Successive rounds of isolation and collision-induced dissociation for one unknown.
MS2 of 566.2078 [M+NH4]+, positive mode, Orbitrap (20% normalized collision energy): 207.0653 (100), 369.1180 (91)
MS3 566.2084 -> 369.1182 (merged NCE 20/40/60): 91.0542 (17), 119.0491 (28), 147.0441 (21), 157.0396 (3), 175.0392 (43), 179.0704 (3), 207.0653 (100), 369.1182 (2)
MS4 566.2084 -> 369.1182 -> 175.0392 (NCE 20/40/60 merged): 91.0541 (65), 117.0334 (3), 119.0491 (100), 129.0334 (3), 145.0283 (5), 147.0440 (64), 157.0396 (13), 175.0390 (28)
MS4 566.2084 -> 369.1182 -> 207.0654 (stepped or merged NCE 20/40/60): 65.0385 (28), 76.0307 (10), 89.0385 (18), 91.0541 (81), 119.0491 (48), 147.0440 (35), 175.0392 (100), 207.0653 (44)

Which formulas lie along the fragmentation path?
C23H36NO15+ -(C6H15NO6)-> C17H21O9+ -(C7H14O6)-> C10H7O3+
C23H36NO15+ -(C6H15NO6)-> C17H21O9+ -(C6H10O5)-> C11H11O4+
{"formula": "C23H32O15", "smiles": "Oc1c(OC)cc(C=CC(=O)OC2C(O)C(CO)OC2(CO)OC2OC(CO)C(O)C(O)C2O)cc1OC", "name": "Sibiricose A6"}
